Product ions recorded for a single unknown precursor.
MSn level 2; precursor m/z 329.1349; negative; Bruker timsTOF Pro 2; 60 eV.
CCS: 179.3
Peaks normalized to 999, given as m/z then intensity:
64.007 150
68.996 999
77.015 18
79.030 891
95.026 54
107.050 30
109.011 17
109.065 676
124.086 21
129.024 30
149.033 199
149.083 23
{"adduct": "[M-H]-", "precursor_ion": "C13H16F3N6O-", "fragments": "149.033 C5H4F3N2-, 79.030 C4H3N2-, 68.996 CF3-", "formula": "C13H17F3N6O", "rdbe": "7", "smiles": "CCc1nn(C)cc1NC(=O)NCc1cc(C(F)(F)F)nn1C"}
